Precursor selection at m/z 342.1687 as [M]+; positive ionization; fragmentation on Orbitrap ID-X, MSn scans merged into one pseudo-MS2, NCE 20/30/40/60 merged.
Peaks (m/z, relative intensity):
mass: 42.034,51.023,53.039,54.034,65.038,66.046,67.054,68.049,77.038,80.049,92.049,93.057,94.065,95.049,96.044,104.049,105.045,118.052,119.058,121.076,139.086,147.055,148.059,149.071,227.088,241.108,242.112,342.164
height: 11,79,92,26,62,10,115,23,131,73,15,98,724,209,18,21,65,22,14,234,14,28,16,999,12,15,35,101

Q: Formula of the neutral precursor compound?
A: C18H22N4O3
Q: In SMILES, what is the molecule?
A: CCOC(=O)CCN(C(=O)c1ccc(NC)c(N)c1)c1ccccn1
